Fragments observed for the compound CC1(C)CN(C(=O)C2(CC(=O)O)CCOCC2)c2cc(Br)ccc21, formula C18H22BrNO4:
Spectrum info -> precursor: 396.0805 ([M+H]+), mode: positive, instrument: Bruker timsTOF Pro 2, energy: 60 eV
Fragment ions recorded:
<peaks>
173.0844,100% C11H11NO+
131.0735,48%
158.0610,32% C10H8NO+
145.0898,23% C10H11N+
130.0661,22%
144.0816,20% C10H10N+
132.0815,17%
209.9554,11% C8H5BrNO+
252.0015,7% C11H11BrNO+
183.9761,7% C7H7BrN+
155.0733,7% C11H9N+
154.0661,7% C11H8N+
</peaks>
Collision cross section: 185.5
